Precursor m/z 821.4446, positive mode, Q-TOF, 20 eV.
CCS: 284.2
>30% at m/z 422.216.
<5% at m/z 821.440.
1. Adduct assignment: [2M+Na]+
2. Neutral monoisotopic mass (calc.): 399.2270
3. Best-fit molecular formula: C21H29N5O3
4. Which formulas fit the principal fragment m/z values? 422.216 C21H29N5NaO3+
